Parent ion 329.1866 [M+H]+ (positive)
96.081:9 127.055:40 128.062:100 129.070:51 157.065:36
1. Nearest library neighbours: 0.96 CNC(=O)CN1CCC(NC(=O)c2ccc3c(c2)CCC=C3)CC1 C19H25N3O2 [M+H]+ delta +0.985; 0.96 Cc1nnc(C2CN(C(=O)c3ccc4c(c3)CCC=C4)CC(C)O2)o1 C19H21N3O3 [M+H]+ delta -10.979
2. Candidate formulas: C10H26FN6O3P (+1.6 ppm), C19H24N2O3 (+1.9 ppm), C11H28N4O5S (+3.9 ppm), C11H29ClN6OS (-5.7 ppm); 37 CHNOPSFCl formulas within 10 ppm
3. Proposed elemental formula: C19H24N2O3
4. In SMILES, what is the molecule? CNC(=O)CC1(O)CCCN(C(=O)c2ccc3c(c2)CCC=C3)C1
5. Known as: 2-[1-(7,8-dihydronaphthalene-2-carbonyl)-3-hydroxypiperidin-3-yl]-N-methylacetamide
6. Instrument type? Bruker timsTOF Pro 2
7. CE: 60 eV
8. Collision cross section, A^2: 180.5
